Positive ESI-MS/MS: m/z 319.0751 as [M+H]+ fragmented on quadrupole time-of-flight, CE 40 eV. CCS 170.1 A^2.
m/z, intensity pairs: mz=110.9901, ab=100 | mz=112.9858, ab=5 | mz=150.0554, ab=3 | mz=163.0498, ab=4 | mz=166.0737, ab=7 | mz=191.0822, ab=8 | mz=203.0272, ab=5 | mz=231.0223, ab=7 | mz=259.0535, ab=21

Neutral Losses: C4H8O2 (C4H8O2) to 231.0223
Formula: C15H14N2O4S
Rdbe: 10
Smiles: CC(=O)Nc1cc2c(cc1NC(=O)c1cccs1)OCCO2
